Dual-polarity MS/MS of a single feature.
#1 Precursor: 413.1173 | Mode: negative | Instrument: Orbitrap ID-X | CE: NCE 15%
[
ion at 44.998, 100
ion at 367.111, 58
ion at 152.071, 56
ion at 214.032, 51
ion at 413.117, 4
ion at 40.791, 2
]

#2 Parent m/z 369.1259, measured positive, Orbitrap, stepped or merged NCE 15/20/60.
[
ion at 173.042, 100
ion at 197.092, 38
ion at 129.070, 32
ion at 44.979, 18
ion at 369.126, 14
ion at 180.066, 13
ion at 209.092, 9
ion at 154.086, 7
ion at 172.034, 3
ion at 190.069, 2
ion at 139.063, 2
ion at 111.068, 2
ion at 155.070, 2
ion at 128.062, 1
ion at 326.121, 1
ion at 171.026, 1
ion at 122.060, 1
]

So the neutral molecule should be 368.1191 from 413.1173 as [M+HCOO]-; 368.1186 from 369.1259 as [M+H]+.
{"formula": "C20H20N2O3S", "fragments": "from the [M+H]+ precursor, 209.092 C10H13N2O3+; 197.092 C9H13N2O3+; 180.066 C9H10NO3+; 173.042 C11H9S+; 154.086 C8H12NO2+", "smiles": "s1ccc(-c2ccccc2CNC(=O)Nc2cc(OC)cc(OC)c2)c1"}
